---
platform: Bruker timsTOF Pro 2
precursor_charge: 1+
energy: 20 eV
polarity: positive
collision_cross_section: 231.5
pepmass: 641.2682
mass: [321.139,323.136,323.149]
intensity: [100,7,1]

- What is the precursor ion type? [2M+H]+
- What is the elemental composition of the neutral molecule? C15H20N4O2S
